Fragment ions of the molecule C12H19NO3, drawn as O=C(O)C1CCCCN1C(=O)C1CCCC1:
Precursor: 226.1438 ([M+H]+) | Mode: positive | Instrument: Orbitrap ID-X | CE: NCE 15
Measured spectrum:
|ProductMz|int|
|:-:|:-:|
|69.0695|0.14|
|84.0804|0.05|
|97.0644|0.07|
|130.0859|1.00|
|226.1438|0.12|
